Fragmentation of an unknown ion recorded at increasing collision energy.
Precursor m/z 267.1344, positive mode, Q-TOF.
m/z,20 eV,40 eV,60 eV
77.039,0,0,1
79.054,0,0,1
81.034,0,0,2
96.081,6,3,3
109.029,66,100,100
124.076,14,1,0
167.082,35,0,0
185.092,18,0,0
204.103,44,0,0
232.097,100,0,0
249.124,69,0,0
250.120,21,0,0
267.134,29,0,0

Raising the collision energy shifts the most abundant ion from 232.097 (C13H14NO3+) to 109.029 (C6H5O2+).
ADDUCT	[M+H]+
FORMULA	C13H18N2O4
SMILES	Cc1ccc(C(=O)N2CCCC(O)(CC(N)=O)C2)o1
